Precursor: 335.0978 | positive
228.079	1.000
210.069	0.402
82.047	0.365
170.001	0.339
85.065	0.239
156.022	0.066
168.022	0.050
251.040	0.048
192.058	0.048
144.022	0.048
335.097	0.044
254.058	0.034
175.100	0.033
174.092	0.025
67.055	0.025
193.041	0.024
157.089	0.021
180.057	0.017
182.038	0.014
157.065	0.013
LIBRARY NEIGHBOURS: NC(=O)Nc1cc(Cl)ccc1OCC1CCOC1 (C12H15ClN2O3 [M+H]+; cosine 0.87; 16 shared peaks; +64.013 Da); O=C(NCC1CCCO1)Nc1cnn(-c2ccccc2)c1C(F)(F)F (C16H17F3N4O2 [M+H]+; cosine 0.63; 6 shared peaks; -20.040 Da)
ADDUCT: [M+H]+
NEUTRAL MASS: 334.0896
FORMULA: C14H17ClF2N2O3
GROUPS: urea, benzene ring, aryl chloride
SMILES: c1(OCC2CCOC2)ccc(Cl)cc1NC(=O)NCC(F)F
INSTRUMENT: Bruker timsTOF Pro 2
COLLISION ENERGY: 20 eV
CCS: 167.7
